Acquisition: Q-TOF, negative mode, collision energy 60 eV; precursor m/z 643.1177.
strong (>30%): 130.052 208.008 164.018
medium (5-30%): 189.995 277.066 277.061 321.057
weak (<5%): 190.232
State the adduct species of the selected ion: [2M-H]-
Monoisotopic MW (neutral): 322.0623
Formula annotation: C14H14N2O5S
What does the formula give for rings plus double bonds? 9
Assigned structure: O=C(O)C1COCCN1C(=O)Cc1coc(-c2cccs2)n1
